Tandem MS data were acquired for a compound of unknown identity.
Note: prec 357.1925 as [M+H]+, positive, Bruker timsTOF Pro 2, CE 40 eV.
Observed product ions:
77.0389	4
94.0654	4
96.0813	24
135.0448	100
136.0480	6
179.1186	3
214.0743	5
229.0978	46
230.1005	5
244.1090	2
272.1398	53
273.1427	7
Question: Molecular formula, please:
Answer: C19H24N4O3
Question: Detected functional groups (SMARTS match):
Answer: amide; methoxy; tertiary amine; benzene ring; piperidine
Question: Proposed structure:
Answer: C=CCNC(=O)CN1CCC(c2noc(-c3ccccc3OC)n2)CC1
Question: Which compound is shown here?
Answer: 2-{4-[5-(2-methoxyphenyl)-1,2,4-oxadiazol-3-yl]piperidin-1-yl}-N-(prop-2-en-1-yl)acetamide
